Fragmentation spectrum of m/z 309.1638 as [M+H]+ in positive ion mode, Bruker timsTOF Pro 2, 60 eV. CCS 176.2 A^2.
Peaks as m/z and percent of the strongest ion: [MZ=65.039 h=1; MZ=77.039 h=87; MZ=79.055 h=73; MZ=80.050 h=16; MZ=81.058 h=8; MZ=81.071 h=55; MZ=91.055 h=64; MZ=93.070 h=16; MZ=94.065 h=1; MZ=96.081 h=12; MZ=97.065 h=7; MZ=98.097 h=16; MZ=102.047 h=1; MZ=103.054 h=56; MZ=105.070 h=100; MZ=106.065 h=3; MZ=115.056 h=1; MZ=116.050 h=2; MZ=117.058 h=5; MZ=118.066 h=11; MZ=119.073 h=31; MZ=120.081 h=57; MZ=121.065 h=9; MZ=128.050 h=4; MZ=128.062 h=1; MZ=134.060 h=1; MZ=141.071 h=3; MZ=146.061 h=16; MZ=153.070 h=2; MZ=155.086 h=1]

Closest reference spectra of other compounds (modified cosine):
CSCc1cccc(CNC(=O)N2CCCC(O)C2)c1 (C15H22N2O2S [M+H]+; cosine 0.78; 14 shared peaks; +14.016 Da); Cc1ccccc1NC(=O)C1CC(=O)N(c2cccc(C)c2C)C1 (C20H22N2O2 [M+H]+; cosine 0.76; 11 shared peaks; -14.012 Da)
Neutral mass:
308.1558
State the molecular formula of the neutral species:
C16H24N2O2S
Count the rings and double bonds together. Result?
6
SMILES:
CSCc1cccc(CNC(=O)NC2CCC(O)CC2)c1
Which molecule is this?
1-(4-hydroxycyclohexyl)-3-({3-[(methylsulfanyl)methyl]phenyl}methyl)urea
